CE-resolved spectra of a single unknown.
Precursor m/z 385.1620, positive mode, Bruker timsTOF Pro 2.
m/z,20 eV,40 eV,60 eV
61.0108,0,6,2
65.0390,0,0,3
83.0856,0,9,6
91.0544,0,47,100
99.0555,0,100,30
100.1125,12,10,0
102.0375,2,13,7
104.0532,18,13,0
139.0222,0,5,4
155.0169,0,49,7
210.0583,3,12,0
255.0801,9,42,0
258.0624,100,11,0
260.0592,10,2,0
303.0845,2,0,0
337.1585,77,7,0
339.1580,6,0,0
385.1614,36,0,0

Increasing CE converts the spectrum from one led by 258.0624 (C11H16NO2S2+) to one led by 91.0544 (C7H7+).
ADDUCT	[M+H]+
FRAGMENTS	337.1585 C17H25N2O3S+, 258.0624 C11H16NO2S2+, 255.0801 C11H15N2O3S+, 210.0583 C10H12NO2S+, 155.0169 C7H7O2S+, 104.0532 C4H10NS+, 102.0375 C4H8NS+, 100.1125 C6H14N+
FORMULA	C18H28N2O3S2
SMILES	CSCCC(NS(=O)(=O)c1ccc(C)cc1)C(=O)NC1CCCCC1
